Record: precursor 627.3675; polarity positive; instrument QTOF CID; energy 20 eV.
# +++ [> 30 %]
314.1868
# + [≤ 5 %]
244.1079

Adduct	[2M+H]+
Neutral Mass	313.1790
Formula	C18H23N3O2
Fragments	314.1868 C18H24N3O2+, 244.1079 C13H14N3O2+
Groups	amide, benzene ring
Smiles	Cc1noc(-c2ccc(C(=O)N(C3CC3)C(C)C(C)C)cc2)n1
